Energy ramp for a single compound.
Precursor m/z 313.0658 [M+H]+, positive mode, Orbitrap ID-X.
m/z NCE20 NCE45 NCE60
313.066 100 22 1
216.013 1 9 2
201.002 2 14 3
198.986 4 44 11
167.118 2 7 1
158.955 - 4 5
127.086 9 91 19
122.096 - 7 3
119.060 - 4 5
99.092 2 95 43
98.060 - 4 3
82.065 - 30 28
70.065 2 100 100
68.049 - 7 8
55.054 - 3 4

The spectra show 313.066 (C12H18BrN4O+) as the strongest signal at low energy, with 70.065 (C4H8N+) taking its place at high energy.
FRAGMENTS: 201.002 C7H10BrN2+, 198.986 C7H8BrN2+, 127.086 C6H11N2O+, 99.092 C5H11N2+, 82.065 C5H8N+, 70.065 C4H8N+
FORMULA: C12H17BrN4O
SMILES: O=C1NCCCC1N1CC(Cn2cc(Br)cn2)C1
